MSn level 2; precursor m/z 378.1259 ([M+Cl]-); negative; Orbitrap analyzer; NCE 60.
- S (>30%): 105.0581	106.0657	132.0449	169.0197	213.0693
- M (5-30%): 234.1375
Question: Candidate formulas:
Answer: C15H25N3O4S (-0.2 ppm), C13H27F2N3OS2 (+0.4 ppm), C16H18FN7O (+2.4 ppm), C10H20F3N7O3 (-4.3 ppm); 26 CHNOPSFCl formulas within 5 ppm
Question: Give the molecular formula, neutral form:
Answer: C15H25N3O4S
Question: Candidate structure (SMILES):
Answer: COCCCN(C)C(=O)Nc1ccc(S(=O)(=O)N(C)C)c(C)c1
